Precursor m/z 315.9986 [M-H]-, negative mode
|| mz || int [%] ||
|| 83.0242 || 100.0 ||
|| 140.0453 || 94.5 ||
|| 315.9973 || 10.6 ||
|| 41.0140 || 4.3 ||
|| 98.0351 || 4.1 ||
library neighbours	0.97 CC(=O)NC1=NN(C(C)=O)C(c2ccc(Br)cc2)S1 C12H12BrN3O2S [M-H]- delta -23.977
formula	C11H12ClN3O2S2
fragments	41.0140 CHN2-
smiles	CC(=O)NC1=NN(C(C)=O)C(C)(c2ccc(Cl)s2)S1
instrument	Orbitrap ID-X
collision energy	merged NCE 15/20/60
